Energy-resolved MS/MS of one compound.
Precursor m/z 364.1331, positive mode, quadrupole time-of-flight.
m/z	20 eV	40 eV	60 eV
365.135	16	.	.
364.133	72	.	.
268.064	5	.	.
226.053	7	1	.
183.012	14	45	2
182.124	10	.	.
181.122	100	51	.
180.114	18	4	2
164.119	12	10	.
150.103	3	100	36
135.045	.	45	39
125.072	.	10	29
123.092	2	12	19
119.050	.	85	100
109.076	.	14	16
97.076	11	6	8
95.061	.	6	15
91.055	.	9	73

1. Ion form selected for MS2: [M+H]+
2. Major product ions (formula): 183.012 C8H7O3S+; 180.114 C9H14N3O+; 164.119 C9H14N3+; 150.103 C8H12N3+; 125.072 C6H9N2O+; 123.092 C7H11N2+; 119.050 C8H7O+; 109.076 C6H9N2+
3. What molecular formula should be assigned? C17H21N3O4S
4. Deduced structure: c12cc(S(=O)(=O)N3CCOC(c4cnn(CC)c4)C3)ccc1OCC2
